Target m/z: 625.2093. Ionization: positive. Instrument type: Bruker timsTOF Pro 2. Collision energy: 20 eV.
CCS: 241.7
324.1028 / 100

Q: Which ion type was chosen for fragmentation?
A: [2M+Na]+
Q: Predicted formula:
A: C17H16FNO3
Q: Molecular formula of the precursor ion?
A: C34H32F2N2NaO6+
